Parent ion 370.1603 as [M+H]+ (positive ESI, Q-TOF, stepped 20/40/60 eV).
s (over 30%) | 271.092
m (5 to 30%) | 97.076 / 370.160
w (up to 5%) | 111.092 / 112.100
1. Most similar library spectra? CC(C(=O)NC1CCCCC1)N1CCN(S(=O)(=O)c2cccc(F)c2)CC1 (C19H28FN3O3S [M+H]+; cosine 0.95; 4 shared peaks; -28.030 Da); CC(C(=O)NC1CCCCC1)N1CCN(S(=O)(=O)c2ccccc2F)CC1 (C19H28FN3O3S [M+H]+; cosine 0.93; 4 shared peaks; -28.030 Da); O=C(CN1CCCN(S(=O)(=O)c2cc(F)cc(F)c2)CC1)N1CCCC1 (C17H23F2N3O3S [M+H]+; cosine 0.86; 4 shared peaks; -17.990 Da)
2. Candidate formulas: C17H24FN3O3S (+2.1 ppm), C14H28FN3O3S2 (-7.0 ppm), C22H24FNOS (-8.8 ppm), C14H26ClF2N5S (-9.6 ppm); 75 CHNOPSFCl formulas within 10 ppm
3. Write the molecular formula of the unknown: C17H24FN3O3S
4. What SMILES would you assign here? O=S(=O)(c1cccc(F)c1)N1CCN(C(C)C(=O)N2CCCC2)CC1
